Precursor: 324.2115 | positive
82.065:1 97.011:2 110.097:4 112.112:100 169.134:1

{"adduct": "[M+H]+", "formula": "C17H29N3OS", "smiles": "CC(CNC(=O)N(C)CC1CCN(C)CC1)Cc1cccs1", "instrument": "Bruker timsTOF Pro 2", "collision_energy": "40 eV", "ccs": "176.6"}
